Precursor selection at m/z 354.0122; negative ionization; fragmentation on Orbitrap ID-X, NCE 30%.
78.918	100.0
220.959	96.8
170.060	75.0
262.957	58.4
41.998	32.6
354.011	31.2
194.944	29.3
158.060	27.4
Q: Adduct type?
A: [M-H]-
Q: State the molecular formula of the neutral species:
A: C18H14BrNO2
Q: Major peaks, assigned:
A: 220.959 C10H6BrO-, 170.060 C11H8NO-, 78.918 Br-
Q: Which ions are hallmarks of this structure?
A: 78.918 = bromide, 41.998 = cyanate
Q: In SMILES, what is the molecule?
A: O=C(NCc1ccccc1)C1=Cc2cc(Br)ccc2OC=C1
Q: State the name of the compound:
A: N-benzyl-7-bromo-1-benzoxepine-4-carboxamide
